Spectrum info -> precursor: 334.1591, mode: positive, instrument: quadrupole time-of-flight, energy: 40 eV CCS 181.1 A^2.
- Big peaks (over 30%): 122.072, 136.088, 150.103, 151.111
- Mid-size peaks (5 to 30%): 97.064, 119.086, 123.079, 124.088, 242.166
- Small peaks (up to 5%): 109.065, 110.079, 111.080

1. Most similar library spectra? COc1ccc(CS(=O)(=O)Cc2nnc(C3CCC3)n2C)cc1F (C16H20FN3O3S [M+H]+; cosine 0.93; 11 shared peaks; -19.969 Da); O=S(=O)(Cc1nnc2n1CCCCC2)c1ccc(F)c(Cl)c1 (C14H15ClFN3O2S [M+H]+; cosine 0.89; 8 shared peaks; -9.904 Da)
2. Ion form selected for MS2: [M+H]+
3. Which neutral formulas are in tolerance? C8H25FN7O2PS (+1.8 ppm), C17H23N3O2S (+2.2 ppm), C13H27Cl2F2N3 (-9.6 ppm); 47 CHNOPSFCl formulas within 10 ppm
4. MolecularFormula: C17H23N3O2S
5. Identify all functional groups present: sulfone; benzene ring
6. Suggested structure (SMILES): Cc1ccc(C)c(CS(=O)(=O)Cc2nnc(C3CCC3)n2C)c1
7. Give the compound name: 3-cyclobutyl-5-{[(2,5-dimethylphenyl)methanesulfonyl]methyl}-4-methyl-4H-1,2,4-triazole
